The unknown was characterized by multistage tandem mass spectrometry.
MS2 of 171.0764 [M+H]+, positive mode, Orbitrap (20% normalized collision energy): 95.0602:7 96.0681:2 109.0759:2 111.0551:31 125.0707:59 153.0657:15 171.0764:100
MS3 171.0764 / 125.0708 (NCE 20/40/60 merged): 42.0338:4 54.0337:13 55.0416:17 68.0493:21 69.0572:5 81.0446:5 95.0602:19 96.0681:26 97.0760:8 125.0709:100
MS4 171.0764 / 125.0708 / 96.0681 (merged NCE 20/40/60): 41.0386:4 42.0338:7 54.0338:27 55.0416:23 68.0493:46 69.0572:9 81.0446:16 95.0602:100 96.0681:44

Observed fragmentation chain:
C7H11N2O3+, minus CH2O2 gives C6H9N2O+, minus CHO gives C5H8N2+
Formula: C7H10N2O3
Smiles: Cn1cc(CC(O)C(=O)O)cn1
